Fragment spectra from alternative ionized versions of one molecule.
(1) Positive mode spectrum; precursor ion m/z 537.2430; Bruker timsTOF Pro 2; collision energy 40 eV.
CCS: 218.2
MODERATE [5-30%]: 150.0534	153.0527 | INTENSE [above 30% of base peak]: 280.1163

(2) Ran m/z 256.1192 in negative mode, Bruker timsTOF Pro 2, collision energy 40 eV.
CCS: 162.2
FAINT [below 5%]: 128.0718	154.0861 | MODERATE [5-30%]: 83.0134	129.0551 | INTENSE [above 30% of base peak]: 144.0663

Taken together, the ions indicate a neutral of 257.1269 from 537.2430 as [2M+Na]+, 257.1265 from 256.1192 as [M-H]-.
1. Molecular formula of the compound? C12H19NO5
2. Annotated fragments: from the [2M+Na]+ precursor, 280.1163 C12H19NNaO5+; 153.0527 C6H10NaO3+; 150.0534 C6H9NNaO2+
3. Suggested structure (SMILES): O=C(O)CC1COCCN1C(=O)COCC1CC1
